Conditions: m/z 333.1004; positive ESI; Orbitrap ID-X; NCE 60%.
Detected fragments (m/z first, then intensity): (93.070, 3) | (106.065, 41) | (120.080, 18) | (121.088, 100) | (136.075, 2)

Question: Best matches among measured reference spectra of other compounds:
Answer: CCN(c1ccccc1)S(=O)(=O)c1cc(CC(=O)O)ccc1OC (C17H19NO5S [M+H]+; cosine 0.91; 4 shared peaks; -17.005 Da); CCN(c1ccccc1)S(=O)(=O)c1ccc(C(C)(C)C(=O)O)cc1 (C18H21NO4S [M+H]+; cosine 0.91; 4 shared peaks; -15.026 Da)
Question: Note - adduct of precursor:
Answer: [M+H]+
Question: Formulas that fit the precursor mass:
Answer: C16H17N2O4P (+1.6 ppm), C15H16N4O3S (-3.6 ppm), C14H24Cl2F2S (-3.8 ppm); 37 CHNOPSFCl formulas within 5 ppm
Question: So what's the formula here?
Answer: C15H16N4O3S
Question: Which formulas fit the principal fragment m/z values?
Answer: 121.088 C8H11N+; 120.080 C8H10N+; 106.065 C7H8N+
Question: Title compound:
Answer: N-(3,4-DIMETHYLPHENYL)-2-METHYL-1-OXO-1H,2H-PYRROLO[1,2-D][1,2,4]TRIAZINE-7-SULFONAMIDE
Question: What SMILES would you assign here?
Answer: Cc1ccc(NS(=O)(=O)c2cc3c(=O)n(C)ncn3c2)cc1C
